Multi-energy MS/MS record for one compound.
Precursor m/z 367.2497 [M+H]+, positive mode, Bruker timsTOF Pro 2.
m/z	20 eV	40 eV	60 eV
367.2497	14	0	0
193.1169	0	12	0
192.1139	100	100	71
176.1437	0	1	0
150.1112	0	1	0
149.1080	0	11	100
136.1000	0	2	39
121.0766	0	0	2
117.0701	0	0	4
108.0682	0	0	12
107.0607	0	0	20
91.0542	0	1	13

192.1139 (C10H14N3O+) rules the low-energy spectrum, and 149.1080 (C9H13N2+) rules the high-energy one.
Base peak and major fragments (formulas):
192.1139 C10H14N3O+; 149.1080 C9H13N2+; 136.1000 C8H12N2+; 108.0682 C6H8N2+; 107.0607 C6H7N2+; 91.0542 C7H7+
Formula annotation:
C22H30N4O
Structure, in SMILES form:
O=C(NCCc1cn2c(n1)CCCC2)N1CCC(Cc2ccccc2)CC1
Which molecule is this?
4-benzyl-N-(2-{5H,6H,7H,8H-imidazo[1,2-a]pyridin-2-yl}ethyl)piperidine-1-carboxamide
